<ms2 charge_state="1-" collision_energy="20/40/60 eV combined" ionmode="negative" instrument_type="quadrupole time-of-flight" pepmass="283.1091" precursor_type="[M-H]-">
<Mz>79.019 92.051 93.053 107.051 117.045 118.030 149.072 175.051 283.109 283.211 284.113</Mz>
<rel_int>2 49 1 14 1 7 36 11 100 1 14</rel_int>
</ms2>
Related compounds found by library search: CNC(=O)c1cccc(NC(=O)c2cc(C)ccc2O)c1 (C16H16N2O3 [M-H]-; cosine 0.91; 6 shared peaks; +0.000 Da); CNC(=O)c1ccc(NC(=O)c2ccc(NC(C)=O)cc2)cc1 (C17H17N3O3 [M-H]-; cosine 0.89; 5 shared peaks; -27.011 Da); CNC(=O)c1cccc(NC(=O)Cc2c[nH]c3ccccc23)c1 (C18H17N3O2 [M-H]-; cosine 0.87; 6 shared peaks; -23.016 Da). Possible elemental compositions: C16H16N2O3 (+1.0 ppm), C7H21N6O2PS (-7.2 ppm), C8H21ClN6OS (-7.9 ppm), C10H21ClN2O5 (+8.7 ppm); 32 CHNOPSFCl formulas within 10 ppm. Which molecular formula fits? C16H16N2O3. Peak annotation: 175.051 C9H7N2O2-, 149.072 C8H9N2O-, 118.030 C7H4NO-, 107.051 C7H7O-, 92.051 C6H6N-. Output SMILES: CNC(=O)c1ccc(NC(=O)c2ccoc2C2CC2)cc1.
